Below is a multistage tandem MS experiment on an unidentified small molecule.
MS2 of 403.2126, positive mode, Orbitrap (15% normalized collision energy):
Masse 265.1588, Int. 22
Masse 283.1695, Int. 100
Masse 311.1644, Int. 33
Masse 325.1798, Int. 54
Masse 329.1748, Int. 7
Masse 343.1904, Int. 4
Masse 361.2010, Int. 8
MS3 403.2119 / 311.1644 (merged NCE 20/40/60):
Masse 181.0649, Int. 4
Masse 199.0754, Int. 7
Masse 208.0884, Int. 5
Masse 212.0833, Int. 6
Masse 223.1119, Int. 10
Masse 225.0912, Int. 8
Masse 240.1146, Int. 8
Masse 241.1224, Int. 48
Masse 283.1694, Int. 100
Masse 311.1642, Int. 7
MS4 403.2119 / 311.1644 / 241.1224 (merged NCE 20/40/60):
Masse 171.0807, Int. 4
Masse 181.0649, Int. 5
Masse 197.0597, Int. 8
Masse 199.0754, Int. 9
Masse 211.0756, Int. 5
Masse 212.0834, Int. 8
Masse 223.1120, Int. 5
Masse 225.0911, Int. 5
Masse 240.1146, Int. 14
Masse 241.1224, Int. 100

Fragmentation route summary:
C23H31O6+, minus C3H8O3 gives C20H23O3+, minus C4H6O gives C16H17O2+
adduct: [M+H-H2O]+
formula: C23H32O7
class: Prenol lipids / Diterpenoids
smiles: C(=O)(OC)C1(C)CCC(O)C2(C)c3cc(O)c(C(C)C)cc3C(O)C(OC(C)=O)C12
